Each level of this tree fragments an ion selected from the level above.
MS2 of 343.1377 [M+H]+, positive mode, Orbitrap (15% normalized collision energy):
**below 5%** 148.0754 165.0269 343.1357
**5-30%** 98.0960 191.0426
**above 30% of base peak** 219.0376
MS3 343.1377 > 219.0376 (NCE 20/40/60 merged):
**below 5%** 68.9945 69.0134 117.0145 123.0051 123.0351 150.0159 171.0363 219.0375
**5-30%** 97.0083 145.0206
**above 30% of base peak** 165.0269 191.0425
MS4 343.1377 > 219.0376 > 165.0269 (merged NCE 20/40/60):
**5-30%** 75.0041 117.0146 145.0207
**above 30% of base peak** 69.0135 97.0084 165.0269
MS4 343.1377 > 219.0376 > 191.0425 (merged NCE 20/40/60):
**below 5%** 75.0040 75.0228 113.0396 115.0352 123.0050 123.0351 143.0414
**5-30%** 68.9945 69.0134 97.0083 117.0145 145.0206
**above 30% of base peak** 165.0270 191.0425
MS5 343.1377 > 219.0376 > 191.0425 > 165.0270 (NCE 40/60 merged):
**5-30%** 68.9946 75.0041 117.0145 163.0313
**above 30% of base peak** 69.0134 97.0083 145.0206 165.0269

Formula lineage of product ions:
C15H18F3N4O2+ -(C7H12N2)-> C8H6F3N2O2+ -(C3H2O)-> C5H4F3N2O+
C15H18F3N4O2+ -(C7H12N2)-> C8H6F3N2O2+ -(CO)-> C7H6F3N2O+ -(C2H2)-> C5H4F3N2O+
{"formula": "C15H17F3N4O2", "smiles": "CC(C(=O)NC1(C#N)CCCCC1)n1nc(C(F)(F)F)ccc1=O", "name": "N-(1-cyanocyclohexyl)-2-[6-oxo-3-(trifluoromethyl)-1,6-dihydropyridazin-1-yl]propanamide"}
